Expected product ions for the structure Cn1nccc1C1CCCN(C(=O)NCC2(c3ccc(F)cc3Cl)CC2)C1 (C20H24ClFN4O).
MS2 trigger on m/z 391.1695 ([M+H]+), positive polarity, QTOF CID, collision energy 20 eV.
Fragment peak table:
m/z (Th) & Intensity \\
391.1697 & 1000 \\
192.1134 & 841 \\
166.1341 & 289 \\
209.1401 & 164 \\
183.0374 & 65 \\
